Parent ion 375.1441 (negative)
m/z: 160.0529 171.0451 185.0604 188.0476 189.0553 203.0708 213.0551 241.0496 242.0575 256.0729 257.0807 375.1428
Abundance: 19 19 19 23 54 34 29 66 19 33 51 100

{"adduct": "[M-H]-", "formula": "C20H24O7", "rdbe": "9", "np_class": "Shikimates and Phenylpropanoids; Lignans", "groups": "phenol, alcohol, methoxy, benzene ring", "smiles": "COc1cc(C2c3cc(O)c(OC)cc3CC(O)(CO)C2CO)ccc1O", "name": "Cycloolivil", "reported_from": "Cerbera manghas, Olea capensis, Stereospermum kunthianum, Olea europaea, among others", "instrument": "Orbitrap ID-X, MSn scans merged into one pseudo-MS2", "collision_energy": "stepped or merged NCE 20/40/45/60"}
